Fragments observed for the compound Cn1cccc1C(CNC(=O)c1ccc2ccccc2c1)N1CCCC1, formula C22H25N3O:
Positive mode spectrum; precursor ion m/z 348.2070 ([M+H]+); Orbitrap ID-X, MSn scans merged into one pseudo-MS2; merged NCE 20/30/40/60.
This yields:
strong (>30%): 127.054 145.065 155.049 155.060 277.134
medium (5-30%): 51.023 75.023 77.038 95.049 115.054 117.070 126.046
